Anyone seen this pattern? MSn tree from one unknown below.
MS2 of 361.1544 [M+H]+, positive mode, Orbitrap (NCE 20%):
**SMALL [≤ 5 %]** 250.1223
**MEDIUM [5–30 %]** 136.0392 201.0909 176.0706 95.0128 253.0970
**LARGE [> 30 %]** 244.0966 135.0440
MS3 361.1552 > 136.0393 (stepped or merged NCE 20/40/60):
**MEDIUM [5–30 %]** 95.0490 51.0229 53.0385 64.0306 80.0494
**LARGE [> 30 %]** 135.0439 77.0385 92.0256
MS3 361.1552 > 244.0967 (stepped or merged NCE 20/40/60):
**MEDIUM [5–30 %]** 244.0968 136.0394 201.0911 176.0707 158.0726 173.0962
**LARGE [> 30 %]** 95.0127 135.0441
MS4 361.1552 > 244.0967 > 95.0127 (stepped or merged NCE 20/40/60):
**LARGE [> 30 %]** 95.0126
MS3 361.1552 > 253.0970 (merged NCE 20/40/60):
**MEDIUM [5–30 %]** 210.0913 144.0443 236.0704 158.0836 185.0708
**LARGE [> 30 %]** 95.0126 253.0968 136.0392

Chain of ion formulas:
C22H21N2O3+ -(C15H15NO)-> C7H6NO2+
C22H21N2O3+ -(C8H7N)-> C14H14NO3+ -(C9H11NO)-> C5H3O2+
C22H21N2O3+ -(C7H8O)-> C15H13N2O2+
FORMULA: C22H20N2O3
SMILES: COc1ccc(C(CNC(=O)c2ccco2)c2c[nH]c3ccccc23)cc1
